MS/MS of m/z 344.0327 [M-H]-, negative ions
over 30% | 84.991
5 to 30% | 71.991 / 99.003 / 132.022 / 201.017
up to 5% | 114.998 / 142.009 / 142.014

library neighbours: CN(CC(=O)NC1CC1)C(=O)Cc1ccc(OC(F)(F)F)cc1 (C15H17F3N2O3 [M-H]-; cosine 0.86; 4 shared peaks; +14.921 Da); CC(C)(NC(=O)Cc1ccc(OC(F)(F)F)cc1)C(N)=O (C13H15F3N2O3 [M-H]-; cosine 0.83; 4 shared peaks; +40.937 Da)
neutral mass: 345.0395
candidate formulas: C13H8ClF4N5 (-1.3 ppm), C13H10F3N3O3S (+1.4 ppm), C8H14ClF2N7S2 (-2.6 ppm), C13H16ClN3O2S2 (+7.9 ppm); 114 CHNOPSFCl formulas within 10 ppm
formula: C13H10F3N3O3S
fragments: 201.017 C9H4F3O2-; 99.003 C3H3N2S-; 84.991 CF3O-
rdbe: 9
groups: amide; benzene ring; thiazole; trifluoromethyl
name: 2-{2-[4-(trifluoromethoxy)phenyl]acetamido}-1,3-thiazole-4-carboxamide
smiles: C(=O)(Cc1ccc(OC(F)(F)F)cc1)Nc1nc(C(N)=O)cs1
instrument: Bruker timsTOF Pro 2
collision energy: 60 eV
ccs: 176.6
